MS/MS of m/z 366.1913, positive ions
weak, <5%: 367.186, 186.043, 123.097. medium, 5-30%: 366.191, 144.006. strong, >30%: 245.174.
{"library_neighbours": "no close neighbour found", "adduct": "[M+Na]+", "formula": "C18H25N5O2", "precursor_ion": "C18H25N5NaO2+", "fragments": "245.174 C12H22N4Na+, 144.006 C6H3NNaO2+", "smiles": "CC(C)n1ccnc1CN1CCCN(C(=O)c2cccnc2O)CC1", "instrument": "Bruker timsTOF Pro 2", "collision_energy": "40 eV", "ccs": "183.2"}
